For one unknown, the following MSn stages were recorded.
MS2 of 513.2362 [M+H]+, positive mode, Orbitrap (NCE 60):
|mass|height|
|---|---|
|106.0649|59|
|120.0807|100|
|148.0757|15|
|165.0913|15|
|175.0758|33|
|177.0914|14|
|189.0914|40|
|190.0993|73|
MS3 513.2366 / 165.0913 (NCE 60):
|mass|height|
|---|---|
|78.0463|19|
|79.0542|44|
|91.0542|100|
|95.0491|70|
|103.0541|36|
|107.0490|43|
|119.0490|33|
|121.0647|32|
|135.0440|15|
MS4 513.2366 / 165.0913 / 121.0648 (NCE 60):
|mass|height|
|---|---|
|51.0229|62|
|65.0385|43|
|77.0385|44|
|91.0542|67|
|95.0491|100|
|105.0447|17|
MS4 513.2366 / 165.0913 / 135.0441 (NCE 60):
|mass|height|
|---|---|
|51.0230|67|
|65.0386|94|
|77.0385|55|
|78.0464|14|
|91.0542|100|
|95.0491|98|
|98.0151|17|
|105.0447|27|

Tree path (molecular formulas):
C29H32F3N2O3+, minus C19H19F3N2O gives C10H13O2+, minus C2H4O gives C8H9O+
C29H32F3N2O3+, minus C19H19F3N2O gives C10H13O2+, minus C2H6 gives C8H7O2+
1. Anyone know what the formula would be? C29H31F3N2O3
2. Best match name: Almorexant
3. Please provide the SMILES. CNC(=O)C(c1ccccc1)N1CCc2cc(OC)c(OC)cc2C1CCc1ccc(C(F)(F)F)cc1
